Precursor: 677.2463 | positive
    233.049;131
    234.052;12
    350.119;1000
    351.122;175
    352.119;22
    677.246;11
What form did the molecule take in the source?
[2M+Na]+
Mass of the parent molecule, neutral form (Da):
327.1293
Candidate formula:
C19H21NO2S
How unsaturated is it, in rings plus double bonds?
10
Instrument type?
Bruker timsTOF Pro 2
Which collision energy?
20 eV
Collision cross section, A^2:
264.4
